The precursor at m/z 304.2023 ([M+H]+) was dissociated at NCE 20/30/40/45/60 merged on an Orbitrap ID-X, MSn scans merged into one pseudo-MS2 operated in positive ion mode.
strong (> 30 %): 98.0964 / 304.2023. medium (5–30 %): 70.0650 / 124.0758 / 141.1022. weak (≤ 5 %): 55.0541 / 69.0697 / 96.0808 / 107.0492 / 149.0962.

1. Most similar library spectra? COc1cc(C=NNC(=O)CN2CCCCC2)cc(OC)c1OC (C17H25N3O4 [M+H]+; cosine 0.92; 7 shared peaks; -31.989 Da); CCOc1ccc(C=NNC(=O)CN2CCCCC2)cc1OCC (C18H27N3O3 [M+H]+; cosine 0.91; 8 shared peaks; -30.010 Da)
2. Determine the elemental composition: C17H25N3O2
3. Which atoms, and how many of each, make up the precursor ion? C17H26N3O2+
4. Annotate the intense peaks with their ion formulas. 141.1022 C7H13N2O+, 124.0758 C7H10NO+, 107.0492 C7H7O+, 98.0964 C6H12N+, 70.0650 C4H8N+, 69.0697 C5H9+, 55.0541 C4H7+
5. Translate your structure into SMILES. CCCOc1ccc(C=NNC(=O)CN2CCCCC2)cc1
